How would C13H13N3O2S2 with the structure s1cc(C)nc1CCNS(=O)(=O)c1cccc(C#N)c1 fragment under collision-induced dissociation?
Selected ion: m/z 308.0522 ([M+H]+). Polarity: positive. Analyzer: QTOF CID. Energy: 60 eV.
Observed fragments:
[102.0341]=100 C7H4N+;
[113.0298]=37 C5H7NS+;
[126.0373]=26 C6H8NS+;
[130.0403]=16;
[112.0218]=8 C5H6NS+;
[73.0108]=7;
[75.0238]=7 C6H3+;
[74.0156]=4 C6H2+;
[120.0456]=2;
[76.0183]=2;
[70.9951]=2;
[72.0040]=2
Collision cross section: 169.8
